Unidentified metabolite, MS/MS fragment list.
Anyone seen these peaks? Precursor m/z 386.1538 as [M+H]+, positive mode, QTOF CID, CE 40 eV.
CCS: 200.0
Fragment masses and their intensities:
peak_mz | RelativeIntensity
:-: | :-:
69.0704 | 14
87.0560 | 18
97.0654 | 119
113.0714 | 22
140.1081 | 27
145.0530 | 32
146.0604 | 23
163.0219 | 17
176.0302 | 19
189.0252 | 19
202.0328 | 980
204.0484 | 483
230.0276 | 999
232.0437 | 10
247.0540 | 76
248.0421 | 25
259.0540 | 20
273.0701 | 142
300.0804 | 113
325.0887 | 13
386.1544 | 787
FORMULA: C20H23N3O3S
SMILES: CCCC1(C)C(=O)NCCN1C(=O)c1cnc(-c2ccc3c(c2)CCO3)s1
